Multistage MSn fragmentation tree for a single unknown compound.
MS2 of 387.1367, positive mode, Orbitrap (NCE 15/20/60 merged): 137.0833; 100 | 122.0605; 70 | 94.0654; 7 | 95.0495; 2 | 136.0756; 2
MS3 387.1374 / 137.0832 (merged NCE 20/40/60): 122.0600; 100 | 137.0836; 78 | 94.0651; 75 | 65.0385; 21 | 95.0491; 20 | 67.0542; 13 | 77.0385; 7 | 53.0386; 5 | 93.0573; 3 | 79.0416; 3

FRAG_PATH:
C20H23N2O4S+, minus C12H12NO3S gives C8H11NO+
adduct	[M+H]+
formula	C20H22N2O4S
smiles	c1cc(S(=O)(=O)N(C)c2ccccc2OC)cc2c1CCN2C(=O)C1CC1
